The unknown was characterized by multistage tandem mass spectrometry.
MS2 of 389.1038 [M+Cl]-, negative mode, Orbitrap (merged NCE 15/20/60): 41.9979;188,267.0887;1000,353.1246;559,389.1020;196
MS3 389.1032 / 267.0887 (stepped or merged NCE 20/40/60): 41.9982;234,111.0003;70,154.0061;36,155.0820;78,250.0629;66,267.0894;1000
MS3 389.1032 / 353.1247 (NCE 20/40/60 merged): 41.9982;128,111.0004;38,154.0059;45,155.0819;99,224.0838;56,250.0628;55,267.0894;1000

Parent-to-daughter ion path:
C17H23Cl2N2O4-, minus C4H7ClO2 gives C13H16ClN2O2-
C17H23Cl2N2O4-, minus ClH gives C17H22ClN2O4-
Determine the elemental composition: C17H23ClN2O4. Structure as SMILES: COC(=O)CCNC(=O)C(CC(C)C)NC(=O)c1ccc(Cl)cc1.
